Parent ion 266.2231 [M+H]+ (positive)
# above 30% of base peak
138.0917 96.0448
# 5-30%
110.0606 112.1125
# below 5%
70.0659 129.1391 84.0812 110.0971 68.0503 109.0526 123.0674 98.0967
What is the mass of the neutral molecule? 265.2154
Formulas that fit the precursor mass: C15H27N3O (+1.5 ppm), C12H28FN3O2 (-2.8 ppm), C8H24FN9 (+7.4 ppm)
Elemental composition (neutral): C15H27N3O
Molecular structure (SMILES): CCCc1nc(C)c(CN2CCCCC2CCN)o1
MS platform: Bruker timsTOF Pro 2
Collision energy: 40 eV
CCS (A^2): 166.0
